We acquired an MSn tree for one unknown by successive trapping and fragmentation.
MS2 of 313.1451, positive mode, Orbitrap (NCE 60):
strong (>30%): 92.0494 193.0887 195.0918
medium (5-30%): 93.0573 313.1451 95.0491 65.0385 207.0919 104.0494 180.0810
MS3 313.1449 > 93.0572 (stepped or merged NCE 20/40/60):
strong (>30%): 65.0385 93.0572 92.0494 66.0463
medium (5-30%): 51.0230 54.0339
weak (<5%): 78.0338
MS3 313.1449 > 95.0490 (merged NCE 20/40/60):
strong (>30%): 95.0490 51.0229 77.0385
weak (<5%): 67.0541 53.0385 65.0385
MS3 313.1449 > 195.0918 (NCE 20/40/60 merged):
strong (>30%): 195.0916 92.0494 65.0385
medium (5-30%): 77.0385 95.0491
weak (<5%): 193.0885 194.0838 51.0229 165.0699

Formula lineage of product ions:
C20H17N4+ -(C14H10N3)-> C6H7N+
C20H17N4+ -(C7H6N2)-> C13H11N2+
1. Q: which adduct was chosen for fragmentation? [M+H]+
2. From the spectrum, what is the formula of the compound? C20H16N4
3. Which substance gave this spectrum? 3,5,6-Triphenyl-2,3,5,6-tetraazabicyclo[2.1.1]hex-1-ene
4. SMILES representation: c1ccc(N2N=C3N(c4ccccc4)C2N3c2ccccc2)cc1
